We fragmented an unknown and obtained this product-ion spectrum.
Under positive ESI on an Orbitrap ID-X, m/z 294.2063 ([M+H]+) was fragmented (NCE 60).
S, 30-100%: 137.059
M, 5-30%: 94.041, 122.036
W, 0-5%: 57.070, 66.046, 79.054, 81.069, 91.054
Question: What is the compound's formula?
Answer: C17H27NO3
Question: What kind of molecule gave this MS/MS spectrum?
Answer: Phenols
Question: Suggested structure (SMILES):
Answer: COc1cc(CNC(=O)CCCCCC(C)C)ccc1O
Question: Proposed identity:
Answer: Nordihydrocapsaicin
